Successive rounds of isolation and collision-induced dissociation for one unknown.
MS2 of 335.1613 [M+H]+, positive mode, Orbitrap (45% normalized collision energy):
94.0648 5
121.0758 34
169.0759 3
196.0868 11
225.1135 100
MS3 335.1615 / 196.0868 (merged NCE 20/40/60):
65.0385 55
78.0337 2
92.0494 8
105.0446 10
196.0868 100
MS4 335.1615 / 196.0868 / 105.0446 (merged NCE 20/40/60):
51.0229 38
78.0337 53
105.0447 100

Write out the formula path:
C18H19N6O+, minus C6H9N3O gives C12H10N3+, minus C6H5N gives C6H5N2+
Which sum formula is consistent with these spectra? C18H18N6O
Annotated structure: c1cncc(-c2nc3c(c(NCc4nc(C5CC5)no4)n2)CCC3)c1
